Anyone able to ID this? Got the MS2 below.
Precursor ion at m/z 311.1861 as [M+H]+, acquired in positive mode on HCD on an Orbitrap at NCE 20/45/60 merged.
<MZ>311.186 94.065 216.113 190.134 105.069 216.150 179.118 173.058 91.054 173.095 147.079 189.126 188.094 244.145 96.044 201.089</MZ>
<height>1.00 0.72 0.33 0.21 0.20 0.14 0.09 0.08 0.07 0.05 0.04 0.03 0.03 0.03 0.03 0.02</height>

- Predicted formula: C18H22N4O
- Propose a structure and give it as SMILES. CC(C)Cc1nc2ccc(NC(=O)C(C)n3cccc3)cc2[nH]1
